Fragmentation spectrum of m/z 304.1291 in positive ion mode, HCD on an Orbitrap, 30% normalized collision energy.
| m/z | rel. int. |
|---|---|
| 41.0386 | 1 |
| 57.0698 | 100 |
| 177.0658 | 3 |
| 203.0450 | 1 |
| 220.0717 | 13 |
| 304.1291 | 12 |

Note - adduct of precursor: [M+H]+
Deduce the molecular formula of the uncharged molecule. C15H17N3O4
Note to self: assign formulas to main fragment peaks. 220.0717 C10H10N3O3+; 177.0658 C9H9N2O2+; 57.0698 C4H9+
Molecular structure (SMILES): c1c(-c2nnc(NC(=O)C(C)(C)C)o2)ccc2c1OCCO2
